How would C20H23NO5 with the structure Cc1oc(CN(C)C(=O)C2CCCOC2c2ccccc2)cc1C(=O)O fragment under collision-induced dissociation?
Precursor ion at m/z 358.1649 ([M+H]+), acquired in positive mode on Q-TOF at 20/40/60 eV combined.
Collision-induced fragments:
```text
79.0180   61 <C5H3O+>;
91.0543   32 <C7H7+>;
93.0338   41 <C6H5O+>;
117.0702   35 <C9H9+>;
121.0289   408 <C7H5O2+>;
139.0395   1000 <C7H7O3+>;
145.0651   54 <C10H9O+>;
145.1013   41 <C11H13+>;
189.0919   81 <C12H13O2+>;
215.0708   43 <C13H11O3+>;
220.1337   79 <C13H18NO2+>;
232.1335   26 <C14H18NO2+>;
358.1645   62 <C20H24NO5+>
```
Ion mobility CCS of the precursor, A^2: 188.3
